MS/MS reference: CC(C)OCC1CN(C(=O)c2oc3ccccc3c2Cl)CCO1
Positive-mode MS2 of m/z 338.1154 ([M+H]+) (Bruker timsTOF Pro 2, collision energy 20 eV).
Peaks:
M/Z;Int.;Annotation
338.116;11.5;C17H21ClNO4+
296.069;100.0;C14H15ClNO4+
278.058;17.6;C14H13ClNO3+
250.064;2.6;C13H13ClNO2+
223.017;6.1;
222.032;3.1;C11H9ClNO2+
178.990;17.9;C9H4ClO2+
144.066;2.8;C6H10NO3+
100.076;4.2;C5H10NO+
Ion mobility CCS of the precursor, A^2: 257.9
